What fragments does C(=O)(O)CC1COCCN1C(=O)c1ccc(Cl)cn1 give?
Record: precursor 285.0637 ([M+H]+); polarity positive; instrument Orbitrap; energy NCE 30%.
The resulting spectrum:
# strong [30-100%]
158.0005, 183.0322 [C8H8ClN2O+], 225.0429 [C10H10ClN2O2+]
# medium [5-30%]
130.0055, 156.0656 [C7H10NO3+]
# weak [0-5%]
86.0600 [C4H8NO+], 139.0060 [C6H4ClN2+]
